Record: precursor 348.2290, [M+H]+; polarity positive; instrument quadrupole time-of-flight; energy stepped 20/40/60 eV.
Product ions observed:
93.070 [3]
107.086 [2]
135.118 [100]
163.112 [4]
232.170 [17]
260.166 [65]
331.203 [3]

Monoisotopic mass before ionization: 347.2209. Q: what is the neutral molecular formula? C19H29N3O3. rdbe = 7. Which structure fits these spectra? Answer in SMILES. CC(NC(=O)C1CCCN1C(=O)C12CC3CC(CC(C3)C1)C2)C(N)=O.
